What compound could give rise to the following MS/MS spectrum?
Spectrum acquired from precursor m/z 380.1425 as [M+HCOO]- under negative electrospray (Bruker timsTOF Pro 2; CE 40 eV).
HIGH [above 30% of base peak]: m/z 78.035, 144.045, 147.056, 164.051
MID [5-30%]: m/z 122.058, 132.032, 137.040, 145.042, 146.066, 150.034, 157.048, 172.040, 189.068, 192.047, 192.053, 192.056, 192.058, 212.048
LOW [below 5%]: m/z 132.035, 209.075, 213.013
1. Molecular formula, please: C17H19F2N3O2
2. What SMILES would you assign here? CC(NC(=O)NCc1cccc(OCC(F)F)c1)c1ccncc1
